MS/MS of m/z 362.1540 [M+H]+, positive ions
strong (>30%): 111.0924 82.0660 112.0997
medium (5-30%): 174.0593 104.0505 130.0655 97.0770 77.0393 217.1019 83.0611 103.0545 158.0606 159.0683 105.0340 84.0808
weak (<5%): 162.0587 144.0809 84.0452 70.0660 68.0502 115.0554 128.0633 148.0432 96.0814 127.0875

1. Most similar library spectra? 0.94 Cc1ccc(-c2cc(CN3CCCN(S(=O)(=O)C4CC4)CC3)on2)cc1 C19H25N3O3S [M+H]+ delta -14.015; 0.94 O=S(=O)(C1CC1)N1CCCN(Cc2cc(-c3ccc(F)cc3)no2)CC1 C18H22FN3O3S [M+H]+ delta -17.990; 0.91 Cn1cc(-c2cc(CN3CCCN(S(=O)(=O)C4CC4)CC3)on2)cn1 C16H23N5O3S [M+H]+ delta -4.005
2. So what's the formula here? C18H23N3O3S
3. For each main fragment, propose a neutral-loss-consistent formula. 112.0997 C6H12N2+, 111.0924 C6H11N2+, 82.0660 C5H8N+
4. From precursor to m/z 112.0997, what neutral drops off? C12H12NO3S
5. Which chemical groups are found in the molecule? tertiary amine; sulfonamide; benzene ring
6. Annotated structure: O=S(=O)(C1CC1)N1CCCN(Cc2cc(-c3ccccc3)no2)CC1
7. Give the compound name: 1-(cyclopropanesulfonyl)-4-[(3-phenyl-1,2-oxazol-5-yl)methyl]-1,4-diazepane
8. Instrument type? Bruker timsTOF Pro 2
9. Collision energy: 60 eV
10. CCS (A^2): 187.1
